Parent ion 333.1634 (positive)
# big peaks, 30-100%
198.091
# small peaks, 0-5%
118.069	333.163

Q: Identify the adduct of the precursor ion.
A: [M+H]+
Q: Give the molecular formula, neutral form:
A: C18H24N2O2S
Q: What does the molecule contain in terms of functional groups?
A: amide; alcohol; thioether; benzene ring; indole
Q: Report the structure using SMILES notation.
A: CSCCC(CO)NC(=O)c1ccc2[nH]c3c(c2c1)CCCC3
Q: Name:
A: EiM08-40300
Q: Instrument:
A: Orbitrap ID-X
Q: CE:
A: NCE 20%
